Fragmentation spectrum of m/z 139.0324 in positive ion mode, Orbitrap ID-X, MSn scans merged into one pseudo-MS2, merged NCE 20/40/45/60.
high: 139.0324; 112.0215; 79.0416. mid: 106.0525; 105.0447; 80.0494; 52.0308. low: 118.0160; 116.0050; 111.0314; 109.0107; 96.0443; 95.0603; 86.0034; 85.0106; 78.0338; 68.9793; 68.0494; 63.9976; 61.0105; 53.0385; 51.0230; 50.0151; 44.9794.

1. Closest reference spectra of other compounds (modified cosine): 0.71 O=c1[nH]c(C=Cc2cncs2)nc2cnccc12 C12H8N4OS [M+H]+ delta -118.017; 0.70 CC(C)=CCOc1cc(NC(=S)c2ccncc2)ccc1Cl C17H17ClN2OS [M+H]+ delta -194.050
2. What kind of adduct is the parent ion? [M+H]+
3. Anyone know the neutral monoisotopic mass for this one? 138.0252
4. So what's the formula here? C6H6N2S
5. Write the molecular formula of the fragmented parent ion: C6H7N2S+
6. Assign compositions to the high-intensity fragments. 80.0494 C5H6N+; 79.0416 C5H5N+
7. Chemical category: Organoheterocyclic compounds / Pyridines and derivatives
8. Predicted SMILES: NC(=S)c1ccncc1
9. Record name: Thioisonicotinamide
